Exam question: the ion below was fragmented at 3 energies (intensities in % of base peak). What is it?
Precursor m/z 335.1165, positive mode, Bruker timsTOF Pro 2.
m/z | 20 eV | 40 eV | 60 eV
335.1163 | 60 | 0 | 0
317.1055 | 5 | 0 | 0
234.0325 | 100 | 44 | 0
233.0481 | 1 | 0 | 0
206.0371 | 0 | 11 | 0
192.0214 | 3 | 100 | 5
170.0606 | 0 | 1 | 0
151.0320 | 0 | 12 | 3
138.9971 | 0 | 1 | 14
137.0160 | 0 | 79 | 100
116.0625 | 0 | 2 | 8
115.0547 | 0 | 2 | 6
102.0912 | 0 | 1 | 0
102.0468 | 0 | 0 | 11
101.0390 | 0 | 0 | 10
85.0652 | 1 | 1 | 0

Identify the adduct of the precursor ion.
[M+H]+
Major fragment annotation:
234.0325 C12H9ClNO2+; 206.0371 C11H9ClNO+; 192.0214 C10H7ClNO+
Top-ranked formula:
C17H19ClN2O3
Best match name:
3-[5-(2-chlorophenyl)-1,3-oxazol-2-yl]-N-[(oxolan-2-yl)methyl]propanamide
Resolved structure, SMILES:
O=C(CCc1ncc(-c2ccccc2Cl)o1)NCC1CCCO1
